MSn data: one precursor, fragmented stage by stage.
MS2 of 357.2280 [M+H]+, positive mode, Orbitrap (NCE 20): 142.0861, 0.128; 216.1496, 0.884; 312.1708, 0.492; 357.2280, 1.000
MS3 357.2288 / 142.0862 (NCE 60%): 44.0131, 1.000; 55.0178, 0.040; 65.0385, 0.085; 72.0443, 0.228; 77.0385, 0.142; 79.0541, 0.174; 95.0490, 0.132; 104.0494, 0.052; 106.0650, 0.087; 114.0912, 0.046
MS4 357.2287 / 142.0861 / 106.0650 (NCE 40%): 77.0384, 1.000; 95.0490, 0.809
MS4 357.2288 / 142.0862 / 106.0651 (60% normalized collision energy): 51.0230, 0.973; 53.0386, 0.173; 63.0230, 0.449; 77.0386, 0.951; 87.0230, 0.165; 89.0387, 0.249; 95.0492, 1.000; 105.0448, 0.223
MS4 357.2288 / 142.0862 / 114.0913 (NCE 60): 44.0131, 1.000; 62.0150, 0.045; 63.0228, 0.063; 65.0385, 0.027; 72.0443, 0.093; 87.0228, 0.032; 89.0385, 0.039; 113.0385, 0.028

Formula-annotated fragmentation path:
C20H29N4O2+, minus C13H17N3 gives C7H12NO2+, minus H4O2 gives C7H8N+
C20H29N4O2+, minus C13H17N3 gives C7H12NO2+, minus H4O2 gives C7H8N+
C20H29N4O2+, minus C13H17N3 gives C7H12NO2+, minus CO gives C6H12NO+
- What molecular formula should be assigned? C20H28N4O2
- Identify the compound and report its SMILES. CCNC(=O)CCCC(=O)N1CCCC(c2nc3ccc(C)cc3[nH]2)C1
- Annotated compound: N-ethyl-5-[3-(5-methyl-1H-1,3-benzodiazol-2-yl)piperidin-1-yl]-5-oxopentanamide
